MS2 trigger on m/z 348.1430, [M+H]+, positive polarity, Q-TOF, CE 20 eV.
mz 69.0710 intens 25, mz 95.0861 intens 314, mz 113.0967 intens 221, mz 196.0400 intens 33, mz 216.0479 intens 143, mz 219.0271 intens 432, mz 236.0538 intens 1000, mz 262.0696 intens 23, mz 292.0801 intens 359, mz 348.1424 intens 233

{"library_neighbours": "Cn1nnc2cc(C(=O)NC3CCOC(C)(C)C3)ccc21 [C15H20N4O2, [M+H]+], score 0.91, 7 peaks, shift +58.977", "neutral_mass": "347.1344", "candidate_formulas": "C18H21NO6 (-3.4 ppm), C16H20F3NO4 (+3.7 ppm), C11H19ClFN9O (-8.0 ppm), C12H22F4N3O2P (-8.2 ppm), C13H21N3O8 (+8.2 ppm); 65 CHNOPSFCl formulas within 10 ppm", "formula": "C16H20F3NO4", "fragments": "292.0801 C12H13F3NO4+; 236.0538 C9H9F3NO3+; 219.0271 C9H6F3O3+; 196.0400 C9H7FNO3+; 113.0967 C7H13O+; 95.0861 C7H11+", "smiles": "O1CCC(NC(=O)c2cc(OC)ccc2OC(F)(F)F)CC1(C)C", "name": "N-(2,2-dimethyloxan-4-yl)-5-methoxy-2-(trifluoromethoxy)benzamide"}
